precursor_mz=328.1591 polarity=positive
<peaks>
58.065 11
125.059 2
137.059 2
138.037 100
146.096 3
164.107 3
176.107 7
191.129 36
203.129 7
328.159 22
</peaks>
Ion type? [M+H]+
Neutral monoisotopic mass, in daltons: 327.1518
Which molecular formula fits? C17H21N5S
Annotated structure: c1cnc(N2CC3CN(Cc4nc5c(s4)CCC5)CC3C2)nc1
Instrument: Orbitrap ID-X
CE: NCE 30%
